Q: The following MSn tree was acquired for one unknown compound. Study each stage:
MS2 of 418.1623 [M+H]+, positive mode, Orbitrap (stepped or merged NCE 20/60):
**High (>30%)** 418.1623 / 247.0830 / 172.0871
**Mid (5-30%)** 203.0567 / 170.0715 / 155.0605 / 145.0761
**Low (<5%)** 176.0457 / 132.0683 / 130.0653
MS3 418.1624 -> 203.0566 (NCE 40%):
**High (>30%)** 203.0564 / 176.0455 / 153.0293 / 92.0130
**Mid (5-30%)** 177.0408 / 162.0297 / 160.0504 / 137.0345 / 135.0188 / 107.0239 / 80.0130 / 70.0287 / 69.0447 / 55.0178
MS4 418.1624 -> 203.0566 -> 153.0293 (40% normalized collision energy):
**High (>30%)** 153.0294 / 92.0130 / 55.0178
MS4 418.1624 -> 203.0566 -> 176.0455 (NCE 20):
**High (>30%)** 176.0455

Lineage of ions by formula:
C21H20N7O3+ -(C12H13N3O)-> C9H7N4O2+ -(CHN)-> C8H6N3O2+
Formula	C21H19N7O3
Class	Organoheterocyclic compounds > Pyridines and derivatives > Bipyridines and oligopyridines
Smiles	Nc1ccc(-c2cccc(C(=O)Nc3cnc4nc(N5CCOCC5)oc4c3)n2)cn1
